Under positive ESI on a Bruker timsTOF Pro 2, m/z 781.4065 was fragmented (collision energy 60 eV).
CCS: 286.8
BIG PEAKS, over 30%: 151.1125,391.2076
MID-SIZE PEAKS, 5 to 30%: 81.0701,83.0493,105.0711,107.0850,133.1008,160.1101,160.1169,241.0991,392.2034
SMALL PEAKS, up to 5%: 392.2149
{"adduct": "[2M+H]+", "neutral_mass": "390.1977", "formula": "C21H30N2O3S", "fragments": "151.1125 C10H15O+; 107.0850 C8H11+; 83.0493 C5H7O+", "rdbe": "8", "smiles": "O=S(=O)(c1ccc(CNC2C3CCOC3C23CCCC3)cc1)N1CCCC1"}
